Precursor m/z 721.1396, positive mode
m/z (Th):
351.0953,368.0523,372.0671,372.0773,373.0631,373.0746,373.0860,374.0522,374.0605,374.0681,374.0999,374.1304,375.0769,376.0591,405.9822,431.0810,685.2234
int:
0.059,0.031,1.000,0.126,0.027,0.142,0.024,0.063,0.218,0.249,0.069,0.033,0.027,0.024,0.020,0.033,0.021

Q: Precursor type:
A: [2M+Na]+
Q: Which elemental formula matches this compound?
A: C15H16ClN5OS
Q: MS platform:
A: Bruker timsTOF Pro 2
Q: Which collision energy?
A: 20 eV
Q: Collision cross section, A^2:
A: 240.6
